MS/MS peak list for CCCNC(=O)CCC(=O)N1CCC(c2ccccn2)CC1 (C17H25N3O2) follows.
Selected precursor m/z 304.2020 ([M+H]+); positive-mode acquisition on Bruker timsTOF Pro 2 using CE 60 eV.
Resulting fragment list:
91.0548 6
100.0399 6
106.0658 7
117.0580 64
118.0654 43
120.0814 4
130.0659 39
131.0734 50
144.0813 12
146.0972 100
161.1079 12
163.1238 14
Collision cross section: 169.9
